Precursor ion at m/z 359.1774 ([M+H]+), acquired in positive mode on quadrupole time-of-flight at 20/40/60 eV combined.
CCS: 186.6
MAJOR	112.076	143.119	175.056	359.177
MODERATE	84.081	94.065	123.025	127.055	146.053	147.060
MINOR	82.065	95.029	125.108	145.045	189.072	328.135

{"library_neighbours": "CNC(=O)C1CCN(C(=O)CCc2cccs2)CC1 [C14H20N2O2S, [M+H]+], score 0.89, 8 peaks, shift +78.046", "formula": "C20H23FN2O3", "rdbe": "10", "smiles": "C1CC(C(=O)NC)CCN1C(=O)CCc1ccc(-c2ccccc2F)o1"}
